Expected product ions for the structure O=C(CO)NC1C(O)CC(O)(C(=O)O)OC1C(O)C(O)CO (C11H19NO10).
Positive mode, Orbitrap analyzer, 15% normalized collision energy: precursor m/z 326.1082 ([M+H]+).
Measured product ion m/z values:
#m/z | Abundance
290.0882 | 100
167.0340 | 52
197.0447 | 44
76.0391 | 29
215.0556 | 28
179.0342 | 27
272.0774 | 22
121.0284 | 20
154.0498 | 20
188.0556 | 17
232.0824 | 15
214.0713 | 15
